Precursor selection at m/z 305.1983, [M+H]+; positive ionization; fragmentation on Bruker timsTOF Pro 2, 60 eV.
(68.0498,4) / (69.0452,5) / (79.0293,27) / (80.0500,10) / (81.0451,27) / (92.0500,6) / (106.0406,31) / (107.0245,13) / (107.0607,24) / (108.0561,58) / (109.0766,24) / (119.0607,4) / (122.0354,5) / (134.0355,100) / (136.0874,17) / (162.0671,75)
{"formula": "C16H24N4O2", "fragments": "162.0671 C8H8N3O+; 134.0355 C6H4N3O+; 108.0561 C5H6N3+; 106.0406 C5H4N3+; 79.0293 C4H3N2+", "groups": "urea; pyrimidine", "smiles": "CC1(C)CC(NC(=O)Nc2cnc(C3CC3)nc2)C(C)(C)O1"}
